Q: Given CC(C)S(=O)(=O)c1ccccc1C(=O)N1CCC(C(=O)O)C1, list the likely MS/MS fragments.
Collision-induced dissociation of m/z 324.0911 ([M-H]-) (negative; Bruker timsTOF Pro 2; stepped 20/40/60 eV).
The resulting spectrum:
- x=63.962 | intensity=4 | ion=O2S-
- x=107.016 | intensity=9 | ion=C3H7O2S-
- x=114.055 | intensity=4 | ion=C5H8NO2-
- x=120.045 | intensity=8 | ion=C7H6NO-
- x=141.001 | intensity=34 | ion=C6H5O2S-
- x=174.092 | intensity=20 | ion=C11H12NO-
- x=183.048 | intensity=29 | ion=C9H11O2S-
- x=238.054 | intensity=23 | ion=C11H12NO3S-
- x=280.101 | intensity=18 | ion=C14H18NO3S-
- x=324.090 | intensity=100 | ion=C15H18NO5S-
Ion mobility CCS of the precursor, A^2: 186.9
